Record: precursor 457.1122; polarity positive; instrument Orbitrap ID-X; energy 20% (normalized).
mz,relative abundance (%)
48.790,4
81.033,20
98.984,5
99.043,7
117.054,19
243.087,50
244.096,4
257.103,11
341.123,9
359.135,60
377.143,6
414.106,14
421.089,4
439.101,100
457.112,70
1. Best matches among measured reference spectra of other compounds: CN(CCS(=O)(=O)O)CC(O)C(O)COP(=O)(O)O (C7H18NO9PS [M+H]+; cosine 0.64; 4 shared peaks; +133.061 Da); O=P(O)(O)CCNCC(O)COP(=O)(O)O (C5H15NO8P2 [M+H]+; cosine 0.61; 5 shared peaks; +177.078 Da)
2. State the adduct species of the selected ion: [M+H]+
3. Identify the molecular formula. C17H21N4O9P
4. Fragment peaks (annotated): 439.101 C17H20N4O8P+; 359.135 C17H19N4O5+; 243.087 C12H11N4O2+; 117.054 C5H9O3+; 81.033 C5H5O+
5. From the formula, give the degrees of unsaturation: 10
6. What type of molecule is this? Nucleosides, nucleotides, and analogues > Flavin nucleotides
7. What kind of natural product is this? Alkaloids; Pseudoalkaloids; pteridine alkaloids
8. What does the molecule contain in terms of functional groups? alcohol, phosphate, benzene ring, pyrimidine
9. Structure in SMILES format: Cc1cc2nc3c(=O)[nH]c(=O)nc-3n(CC(O)C(O)C(O)COP(=O)(O)O)c2cc1C
10. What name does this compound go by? flavin mononucleotide
